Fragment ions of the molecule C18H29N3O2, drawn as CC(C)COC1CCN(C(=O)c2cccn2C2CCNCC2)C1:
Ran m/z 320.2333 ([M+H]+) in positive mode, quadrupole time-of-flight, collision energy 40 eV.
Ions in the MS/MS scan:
70.0661:3 80.0500:6 82.0659:100 84.0818:7 86.0243:3 94.0295:5 96.0452:8 114.0558:4 144.1391:8 177.1027:11
